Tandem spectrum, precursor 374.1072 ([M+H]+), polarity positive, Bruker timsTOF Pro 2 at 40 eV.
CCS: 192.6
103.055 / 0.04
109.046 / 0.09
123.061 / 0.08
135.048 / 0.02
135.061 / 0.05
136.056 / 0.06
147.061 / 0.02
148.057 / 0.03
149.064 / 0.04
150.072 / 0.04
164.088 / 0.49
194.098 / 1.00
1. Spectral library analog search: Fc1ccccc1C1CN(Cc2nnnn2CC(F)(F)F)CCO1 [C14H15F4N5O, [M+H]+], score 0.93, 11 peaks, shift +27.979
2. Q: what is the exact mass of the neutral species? 373.0993
3. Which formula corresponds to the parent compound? C19H17ClFN3O2
4. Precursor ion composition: C19H18ClFN3O2+
5. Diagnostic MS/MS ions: 109.046 = fluorobenzyl
6. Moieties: tertiary amine, benzene ring, morpholine, aryl fluoride, aryl chloride
7. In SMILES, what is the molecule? Fc1ccccc1C1CN(Cc2nc(-c3cccc(Cl)c3)no2)CCO1
